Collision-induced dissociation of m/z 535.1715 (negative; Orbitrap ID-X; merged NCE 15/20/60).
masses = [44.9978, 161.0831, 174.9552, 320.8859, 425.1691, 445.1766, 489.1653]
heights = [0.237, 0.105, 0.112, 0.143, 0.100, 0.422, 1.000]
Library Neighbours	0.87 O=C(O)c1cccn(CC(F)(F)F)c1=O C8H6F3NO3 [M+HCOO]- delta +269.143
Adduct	[M+HCOO]-
Neutral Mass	490.1740
Candidate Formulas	C23H30F3O6P (+0.2 ppm), C18H23ClF4N10 (+0.2 ppm), C23H22F4N6O2 (-1.5 ppm), C26H32FO4PS (-2.0 ppm), C22H28FN6O2PS (+3.4 ppm); 182 CHNOPSFCl formulas within 5 ppm
Formula	C23H22F4N6O2
Precursor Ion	C24H23F4N6O4-
Neutral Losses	CH2O2 (formic acid from the adduct) to 489.1653
Rdbe	14
Class	Bipyridines and oligopyridines
Smiles	Cc1cc(C(C)Nc2nccc(N3C(=O)OCC3C(C)F)n2)ncc1-c1ccnc(C(F)(F)F)c1
